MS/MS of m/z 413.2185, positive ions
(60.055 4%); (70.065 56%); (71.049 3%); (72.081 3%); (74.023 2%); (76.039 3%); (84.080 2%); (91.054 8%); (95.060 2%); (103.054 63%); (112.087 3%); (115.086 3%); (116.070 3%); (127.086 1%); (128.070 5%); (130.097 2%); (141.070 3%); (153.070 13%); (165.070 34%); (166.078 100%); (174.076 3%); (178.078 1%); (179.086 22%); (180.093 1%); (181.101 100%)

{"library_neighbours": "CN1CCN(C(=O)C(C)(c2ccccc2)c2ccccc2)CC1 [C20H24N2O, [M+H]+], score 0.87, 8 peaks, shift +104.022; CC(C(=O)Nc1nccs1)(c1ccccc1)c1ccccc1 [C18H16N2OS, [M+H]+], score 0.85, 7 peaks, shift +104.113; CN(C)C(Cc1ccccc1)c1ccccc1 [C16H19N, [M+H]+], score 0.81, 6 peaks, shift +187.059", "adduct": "[M+H]+", "candidate_formulas": "C22H28N4O4 (+0.4 ppm), C17H31F3N4O2S (-1.8 ppm), C15H25F5N8 (-2.5 ppm), C20H33FN4S2 (-4.5 ppm); 44 CHNOPSFCl formulas within 5 ppm", "formula": "C22H28N4O4", "precursor_ion": "C22H29N4O4+", "fragments": "181.101 C14H13+, 179.086 C14H11+, 166.078 C13H10+, 165.070 C13H9+, 128.070 C6H10NO2+, 103.054 C8H7+, 91.054 C7H7+, 70.065 C4H8N+", "diagnostic_ions": "91.054 = benzyl/tropylium", "class": "Benzenoids > Benzene and substituted derivatives > Diphenylmethanes", "smiles": "C(=O)(COCC(c1ccccc1)c1ccccc1)NC(CCCN=C(N)N)C(=O)O", "instrument": "Orbitrap ID-X", "collision_energy": "NCE 60%"}
